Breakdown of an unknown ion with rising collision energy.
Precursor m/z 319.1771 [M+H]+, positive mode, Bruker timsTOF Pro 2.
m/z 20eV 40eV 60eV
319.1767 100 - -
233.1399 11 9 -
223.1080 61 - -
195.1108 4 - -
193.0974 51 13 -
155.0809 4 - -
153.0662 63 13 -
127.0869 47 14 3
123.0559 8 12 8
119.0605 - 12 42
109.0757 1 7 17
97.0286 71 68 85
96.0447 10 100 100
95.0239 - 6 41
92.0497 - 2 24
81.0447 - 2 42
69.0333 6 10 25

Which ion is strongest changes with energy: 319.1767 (C16H23N4O3+) at the low end, 96.0447 (C5H6NO+) at the high end.
Question: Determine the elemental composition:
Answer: C16H22N4O3
Question: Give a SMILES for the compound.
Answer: c1(C)cc(CN(C)C(=O)C2CCOC2c2ccnn2CC)no1
